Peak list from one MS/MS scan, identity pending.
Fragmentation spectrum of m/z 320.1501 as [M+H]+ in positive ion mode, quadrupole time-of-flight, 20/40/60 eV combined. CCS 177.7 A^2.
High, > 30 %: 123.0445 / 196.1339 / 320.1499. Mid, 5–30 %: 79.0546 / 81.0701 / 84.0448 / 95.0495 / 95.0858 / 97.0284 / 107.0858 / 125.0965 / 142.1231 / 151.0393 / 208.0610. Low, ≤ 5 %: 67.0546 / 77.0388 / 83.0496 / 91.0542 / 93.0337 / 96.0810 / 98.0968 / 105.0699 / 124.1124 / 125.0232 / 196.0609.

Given [M+H]+, one obtains M = 320.1501 - 1.0073 = 319.1428 Da.
Exam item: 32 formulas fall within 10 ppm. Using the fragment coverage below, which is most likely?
C17H21NO5 +2.7 ppm, 98%
C15H23F2NO2S +3.3 ppm, 100%
C11H22N5O4P +5.9 ppm, 95%
C10H18FN7O4 +7.5 ppm, 96%
Fragment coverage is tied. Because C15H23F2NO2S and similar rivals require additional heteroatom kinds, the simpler C17H21NO5 is chosen (+2.7 ppm; RDBE 8).
Product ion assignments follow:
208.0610 C10H10NO4+, loss of C7H12O
196.1339 C11H18NO2+, loss of C6H4O3
151.0393 C8H7O3+, loss of C9H15NO2
142.1231 C8H16NO+, loss of C9H6O4
125.0965 C8H13O+, loss of C9H9NO4
123.0445 C7H7O2+, loss of C10H15NO3
107.0858 C8H11+, loss of C9H11NO5
95.0858 C7H11+, loss of C10H11NO5
79.0546 C6H7+, loss of C11H15NO5
Product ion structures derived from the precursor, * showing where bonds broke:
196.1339 *CC(*)C(=O)N1CC(C2CCOCC2)C1
151.0393 *C1COc2ccc(O)cc2O1
142.1231 *N1CC(C2CCOCC2)C1
125.0965 *CC(C*)C1CCOCC1
Identified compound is 3-[3-(oxan-4-yl)azetidine-1-carbonyl]-2,3-dihydro-1,4-benzodioxin-6-ol; C17H21NO5; O=C(C1COc2ccc(O)cc2O1)N1CC(C2CCOCC2)C1
